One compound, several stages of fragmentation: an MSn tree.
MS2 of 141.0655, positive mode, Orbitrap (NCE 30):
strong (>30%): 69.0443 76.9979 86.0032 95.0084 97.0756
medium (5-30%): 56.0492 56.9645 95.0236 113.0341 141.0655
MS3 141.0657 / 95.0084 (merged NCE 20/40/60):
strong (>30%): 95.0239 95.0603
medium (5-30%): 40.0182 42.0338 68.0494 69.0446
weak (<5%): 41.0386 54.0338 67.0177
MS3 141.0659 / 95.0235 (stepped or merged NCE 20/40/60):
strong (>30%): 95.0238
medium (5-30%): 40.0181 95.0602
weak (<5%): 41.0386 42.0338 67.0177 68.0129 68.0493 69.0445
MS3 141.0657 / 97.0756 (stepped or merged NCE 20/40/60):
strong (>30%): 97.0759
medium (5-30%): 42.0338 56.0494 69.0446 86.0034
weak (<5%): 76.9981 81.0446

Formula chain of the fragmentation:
C6H9N2O2+, minus C2H6O gives C4H3N2O+
C6H9N2O2+, minus CO2 gives C5H9N2+
{"adduct": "[M+H]+", "formula": "C6H8N2O2", "smiles": "CCn1cc(C(=O)O)cn1"}
